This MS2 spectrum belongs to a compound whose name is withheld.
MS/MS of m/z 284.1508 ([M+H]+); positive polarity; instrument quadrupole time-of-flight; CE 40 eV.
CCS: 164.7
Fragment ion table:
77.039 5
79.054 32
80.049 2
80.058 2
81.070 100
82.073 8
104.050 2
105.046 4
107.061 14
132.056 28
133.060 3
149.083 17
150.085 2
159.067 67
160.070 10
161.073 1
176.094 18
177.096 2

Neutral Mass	283.1433
Precursor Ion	C15H18N5O+
Fragments	159.067 C8H7N4+, 81.070 C6H9+, 79.054 C6H7+
Formula	C15H17N5O
Rdbe	10
Groups	amide, pyridine
Name	N-{[2-(1H-1,2,4-triazol-1-yl)pyridin-3-yl]methyl}cyclohex-3-ene-1-carboxamide
Smiles	O=C(NCc1cccnc1-n1cncn1)C1CC=CCC1
